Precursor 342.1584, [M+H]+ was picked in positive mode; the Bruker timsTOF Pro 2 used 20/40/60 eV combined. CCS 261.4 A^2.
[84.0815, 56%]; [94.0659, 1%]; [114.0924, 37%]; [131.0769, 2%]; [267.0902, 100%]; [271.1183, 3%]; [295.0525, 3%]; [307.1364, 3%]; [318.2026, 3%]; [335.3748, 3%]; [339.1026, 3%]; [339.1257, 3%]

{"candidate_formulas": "C11H21F2N5O5 (+0.1 ppm), C15H16FN9 (-0.4 ppm), C16H24ClN3O3 (+1.5 ppm), C12H25F2N5S2 (-2.4 ppm), C19H20FN3O2 (-8.3 ppm); 44 CHNOPSFCl formulas within 10 ppm", "formula": "C16H24ClN3O3", "smiles": "O=C(NCCCO)c1ccc(NCCN2CCOCC2)c(Cl)c1"}
